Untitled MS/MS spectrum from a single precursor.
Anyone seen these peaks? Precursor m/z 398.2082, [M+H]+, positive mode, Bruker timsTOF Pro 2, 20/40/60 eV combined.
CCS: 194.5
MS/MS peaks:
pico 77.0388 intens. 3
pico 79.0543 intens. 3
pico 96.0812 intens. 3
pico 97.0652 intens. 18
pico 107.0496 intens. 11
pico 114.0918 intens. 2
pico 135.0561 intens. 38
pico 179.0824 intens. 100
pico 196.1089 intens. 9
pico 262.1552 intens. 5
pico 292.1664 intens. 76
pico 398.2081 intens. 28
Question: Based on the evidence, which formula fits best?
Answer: C22H27N3O4
Question: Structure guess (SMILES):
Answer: c12ccccc1OC1(CCOCC1)CN(C(=O)c1n[nH]c3c1CC(C)OC3C)C2
